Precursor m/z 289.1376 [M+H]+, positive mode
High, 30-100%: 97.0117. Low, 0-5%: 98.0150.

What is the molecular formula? C16H20N2OS. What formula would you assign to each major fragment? 97.0117 C5H5S+. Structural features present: amide, primary amine, benzene ring, thiophene. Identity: 2-amino-N-(2-phenylethyl)-N-[(thiophen-2-yl)methyl]propanamide. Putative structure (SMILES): CC(N)C(=O)N(CCc1ccccc1)Cc1cccs1. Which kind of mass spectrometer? Bruker timsTOF Pro 2. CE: 40 eV.
